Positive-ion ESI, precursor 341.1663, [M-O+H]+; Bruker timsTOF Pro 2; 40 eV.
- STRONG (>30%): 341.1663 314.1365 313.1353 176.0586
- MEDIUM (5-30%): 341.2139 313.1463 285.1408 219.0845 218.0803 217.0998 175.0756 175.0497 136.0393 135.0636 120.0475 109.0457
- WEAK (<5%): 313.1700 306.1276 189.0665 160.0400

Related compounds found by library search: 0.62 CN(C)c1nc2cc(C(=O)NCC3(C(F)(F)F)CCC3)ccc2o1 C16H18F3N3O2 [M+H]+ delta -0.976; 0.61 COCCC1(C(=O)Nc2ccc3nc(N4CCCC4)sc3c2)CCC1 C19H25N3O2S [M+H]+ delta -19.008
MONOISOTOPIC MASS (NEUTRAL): 356.1536
Identify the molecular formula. C20H21FN2O3
Assign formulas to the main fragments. 313.1353 C18H18FN2O2+; 176.0586 C9H8N2O2+; 109.0457 C7H6F+
Deduced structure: c1(C(N)=O)cc(OCC)ccc1NC(=O)C1CCC1c1ccc(F)cc1
Structure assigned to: 5-ethoxy-2-[2-(4-fluorophenyl)cyclobutaneamido]benzamide
